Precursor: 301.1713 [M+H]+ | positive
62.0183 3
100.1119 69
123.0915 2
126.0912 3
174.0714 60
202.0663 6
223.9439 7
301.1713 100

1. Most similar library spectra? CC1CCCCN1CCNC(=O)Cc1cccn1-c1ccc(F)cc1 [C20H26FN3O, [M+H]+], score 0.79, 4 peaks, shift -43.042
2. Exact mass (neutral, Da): 300.1638
3. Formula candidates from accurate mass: C18H21FN2O (+0.8 ppm), C9H24N4O7 (-1.6 ppm), C15H22F2N2O2 (-3.0 ppm), C21H20N2 (+4.6 ppm); 9 CHNOPSFCl formulas within 5 ppm
4. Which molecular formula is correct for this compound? C18H21FN2O
5. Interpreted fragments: 202.0663 C12H9FNO+; 174.0714 C11H9FN+; 100.1119 C6H14N+
6. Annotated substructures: amide; benzene ring; piperidine; aryl fluoride
7. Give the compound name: 2-[1-(4-FLUOROPHENYL)-1H-PYRROL-2-YL]-1-(3-METHYLPIPERIDIN-1-YL)ETHAN-1-ONE
8. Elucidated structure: CC1CCCN(C(=O)Cc2cccn2-c2ccc(F)cc2)C1
9. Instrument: Orbitrap ID-X
10. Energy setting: NCE 20
